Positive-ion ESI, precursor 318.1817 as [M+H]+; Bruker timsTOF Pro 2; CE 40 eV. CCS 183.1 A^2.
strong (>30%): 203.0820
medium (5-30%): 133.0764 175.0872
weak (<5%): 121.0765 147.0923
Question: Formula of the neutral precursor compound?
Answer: C17H23N3O3
Question: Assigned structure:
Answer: CN1CCC(=O)Nc2cc(C(=O)NCC3CCCC3O)ccc21
